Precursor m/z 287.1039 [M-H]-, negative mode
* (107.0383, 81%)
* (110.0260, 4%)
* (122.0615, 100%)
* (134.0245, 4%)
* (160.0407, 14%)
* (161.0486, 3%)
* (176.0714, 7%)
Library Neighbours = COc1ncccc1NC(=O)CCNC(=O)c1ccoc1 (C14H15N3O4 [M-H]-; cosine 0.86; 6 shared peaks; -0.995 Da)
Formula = C15H16N2O4
Groups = amide; methoxy; benzene ring; furan
Smiles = COc1cccc(NC(=O)CCNC(=O)c2ccoc2)c1
Instrument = Bruker timsTOF Pro 2
Collision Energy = 40 eV
Ccs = 169.3
